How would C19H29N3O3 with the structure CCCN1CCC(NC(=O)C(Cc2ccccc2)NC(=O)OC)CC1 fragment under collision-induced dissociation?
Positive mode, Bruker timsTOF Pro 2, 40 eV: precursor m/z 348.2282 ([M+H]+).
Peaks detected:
abundant, 30-100%: 146.061 [C9H8NO+], 126.128 [C8H16N+]
less abundant, 5-30%: 178.087 [C10H12NO2+], 128.050 [C9H6N+], 98.097 [C6H12N+], 84.081 [C5H10N+]
low abundance, 0-5%: 134.097 [C9H12N+], 124.112 [C8H14N+], 120.081 [C8H10N+], 119.074 [C8H9N+]
